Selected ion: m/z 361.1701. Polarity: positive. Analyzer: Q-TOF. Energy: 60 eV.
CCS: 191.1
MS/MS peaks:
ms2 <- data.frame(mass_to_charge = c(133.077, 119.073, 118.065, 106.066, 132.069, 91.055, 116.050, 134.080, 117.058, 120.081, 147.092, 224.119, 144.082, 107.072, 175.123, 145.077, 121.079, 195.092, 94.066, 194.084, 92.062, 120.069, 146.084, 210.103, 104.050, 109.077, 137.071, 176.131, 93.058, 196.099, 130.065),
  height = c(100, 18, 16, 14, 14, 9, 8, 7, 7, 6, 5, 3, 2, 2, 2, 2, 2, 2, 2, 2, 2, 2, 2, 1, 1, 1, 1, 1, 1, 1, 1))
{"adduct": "[M+H]+", "neutral_mass": "360.1620", "precursor_ion": "C18H25N4O2S+", "fragments": "133.077 C8H9N2+, 132.069 C8H8N2+, 119.073 C8H9N+, 118.065 C8H8N+, 117.058 C8H7N+, 116.050 C8H6N+, 106.066 C7H8N+, 91.055 C7H7+", "diagnostic_ions": "91.055 = benzyl/tropylium", "formula": "C18H24N4O2S", "rdbe": "9", "groups": "tertiary amine, aniline nitrogen, sulfonamide, benzene ring, pyridine", "smiles": "CCCN1Cc2cccc(NS(=O)(=O)c3ccc(N(C)C)nc3)c2C1"}
